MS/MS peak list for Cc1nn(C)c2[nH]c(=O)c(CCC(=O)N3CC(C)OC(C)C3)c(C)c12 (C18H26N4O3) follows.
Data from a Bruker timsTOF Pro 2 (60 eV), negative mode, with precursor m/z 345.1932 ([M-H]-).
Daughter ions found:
mz=134.062 h=287 assignment=C8H8NO-
mz=159.056 h=82 assignment=C9H7N2O-
mz=172.052 h=286 assignment=C9H6N3O-
mz=173.036 h=83
mz=173.060 h=280
mz=174.068 h=538 assignment=C9H8N3O-
mz=185.059 h=63
mz=186.067 h=490 assignment=C10H8N3O-
mz=187.075 h=343
mz=188.083 h=999 assignment=C10H10N3O-
mz=200.046 h=698
mz=202.099 h=621 assignment=C11H12N3O-
mz=213.054 h=116
mz=215.070 h=253
mz=228.078 h=211 assignment=C12H10N3O2-
mz=230.094 h=53 assignment=C12H12N3O2-
Ion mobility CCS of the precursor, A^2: 180.9
